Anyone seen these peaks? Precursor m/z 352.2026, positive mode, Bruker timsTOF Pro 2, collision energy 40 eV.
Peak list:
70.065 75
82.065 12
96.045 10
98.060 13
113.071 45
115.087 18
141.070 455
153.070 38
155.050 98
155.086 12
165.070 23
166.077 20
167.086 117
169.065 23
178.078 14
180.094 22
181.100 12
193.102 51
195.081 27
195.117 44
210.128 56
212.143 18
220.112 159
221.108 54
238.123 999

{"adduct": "[M+H]+", "formula": "C21H25N3O2", "smiles": "CN1CCC(NC(=O)N2CCCC2Cc2ccc3ccccc3c2)C1=O"}
